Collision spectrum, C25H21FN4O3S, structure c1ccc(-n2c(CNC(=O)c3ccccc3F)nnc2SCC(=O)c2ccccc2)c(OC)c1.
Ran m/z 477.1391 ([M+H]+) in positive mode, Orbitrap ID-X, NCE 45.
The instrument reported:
**+++, 30-100%** 105.033 123.024 188.082
**++, 5-30%** 91.054 120.044 338.097
**+, 0-5%** 135.026 151.021 160.087 163.022 326.096
